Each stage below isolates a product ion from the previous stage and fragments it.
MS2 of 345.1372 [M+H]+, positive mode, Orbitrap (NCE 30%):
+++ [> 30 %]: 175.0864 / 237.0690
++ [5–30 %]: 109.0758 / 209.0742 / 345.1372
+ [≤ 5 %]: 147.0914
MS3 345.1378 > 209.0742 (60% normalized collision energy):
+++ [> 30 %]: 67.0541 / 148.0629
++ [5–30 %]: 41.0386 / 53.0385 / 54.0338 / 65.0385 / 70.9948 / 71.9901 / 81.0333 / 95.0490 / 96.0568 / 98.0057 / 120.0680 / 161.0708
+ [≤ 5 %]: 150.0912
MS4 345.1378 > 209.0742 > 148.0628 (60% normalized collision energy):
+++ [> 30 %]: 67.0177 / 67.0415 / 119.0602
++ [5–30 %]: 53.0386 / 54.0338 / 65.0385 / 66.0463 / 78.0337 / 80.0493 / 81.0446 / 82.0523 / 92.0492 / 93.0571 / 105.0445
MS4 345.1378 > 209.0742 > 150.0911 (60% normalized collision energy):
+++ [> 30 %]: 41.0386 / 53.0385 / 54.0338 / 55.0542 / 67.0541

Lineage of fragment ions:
C17H21N4O2S+ -(C7H8N2O)-> C10H13N2OS+ -(C2H5S)-> C8H8N2O+
C17H21N4O2S+ -(C7H8N2O)-> C10H13N2OS+ -(CHNS)-> C9H12NO+
Q: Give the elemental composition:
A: C17H20N4O2S
Q: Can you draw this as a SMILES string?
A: n12c(nc(C(C)C)cc1=O)SCC2CC(=O)Nc1ncccc1C
